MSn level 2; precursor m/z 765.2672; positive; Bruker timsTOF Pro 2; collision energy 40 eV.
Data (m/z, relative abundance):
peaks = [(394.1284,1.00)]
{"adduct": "[2M+Na]+", "neutral_mass": "371.1394", "formula": "C18H18FN5O3"}
